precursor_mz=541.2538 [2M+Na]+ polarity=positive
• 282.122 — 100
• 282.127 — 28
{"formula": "C14H17N3O2", "precursor_ion": "C28H34N6NaO4+", "fragments": "282.122 C14H17N3NaO2+", "instrument": "Bruker timsTOF Pro 2", "collision_energy": "40 eV", "ccs": "238.6"}
